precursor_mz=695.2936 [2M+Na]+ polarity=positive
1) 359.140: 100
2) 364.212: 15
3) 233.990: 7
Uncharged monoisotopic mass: 336.1508
Q: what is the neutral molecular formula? C17H24N2O3S
Instrument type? Bruker timsTOF Pro 2
CE: 20 eV
Collision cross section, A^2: 260.4
